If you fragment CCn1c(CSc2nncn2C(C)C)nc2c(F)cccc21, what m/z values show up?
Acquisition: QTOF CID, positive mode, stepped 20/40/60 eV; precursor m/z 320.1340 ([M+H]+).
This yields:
[109.046, 85]
[110.041, 37]
[112.087, 50]
[136.056, 87]
[137.053, 58]
[149.052, 127]
[151.067, 38]
[175.067, 44]
[177.084, 999]
[181.024, 24]
[209.055, 188]
[320.135, 183]
